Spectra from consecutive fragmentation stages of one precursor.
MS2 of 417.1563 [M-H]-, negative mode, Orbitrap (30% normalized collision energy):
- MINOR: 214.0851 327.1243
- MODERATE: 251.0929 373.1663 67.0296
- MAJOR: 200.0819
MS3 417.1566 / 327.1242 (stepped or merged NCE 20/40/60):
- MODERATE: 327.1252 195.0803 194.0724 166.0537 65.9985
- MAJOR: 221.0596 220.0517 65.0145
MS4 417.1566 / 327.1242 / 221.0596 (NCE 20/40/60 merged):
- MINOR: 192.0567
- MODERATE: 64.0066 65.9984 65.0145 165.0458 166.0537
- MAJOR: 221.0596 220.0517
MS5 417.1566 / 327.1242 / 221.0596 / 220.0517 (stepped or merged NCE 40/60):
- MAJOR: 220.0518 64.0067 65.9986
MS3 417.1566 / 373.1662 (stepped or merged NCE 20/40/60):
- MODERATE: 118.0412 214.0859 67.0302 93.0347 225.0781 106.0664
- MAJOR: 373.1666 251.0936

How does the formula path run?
C23H21N4O4-, minus C3H6O3 gives C20H15N4O-, minus C7H8N gives C13H7N3O-, minus H gives C13H6N3O-
C23H21N4O4-, minus CO2 gives C22H21N4O2-
1. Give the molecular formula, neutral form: C23H22N4O4
2. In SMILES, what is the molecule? CCOc1ccccc1C1C=C(C(=O)O)Nc2c(C(=O)Nc3cccc(C)c3)cnn21
